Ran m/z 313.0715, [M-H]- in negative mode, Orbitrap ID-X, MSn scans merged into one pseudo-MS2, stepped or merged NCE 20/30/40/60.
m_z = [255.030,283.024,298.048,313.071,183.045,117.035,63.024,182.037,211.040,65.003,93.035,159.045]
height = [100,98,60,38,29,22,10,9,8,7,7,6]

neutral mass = 314.0790
formula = C17H14O6
class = Phenylpropanoids and polyketides / Flavonoids
np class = Shikimates and Phenylpropanoids / Flavonoids / Flavonols
name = Kumatakenin
smiles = c1(=O)c(OC)c(-c2ccc(O)cc2)oc2cc(OC)cc(O)c12
reported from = Glycyrrhiza glabra, Chiliadenus iphionoides, Glycyrrhiza aspera and 41 more
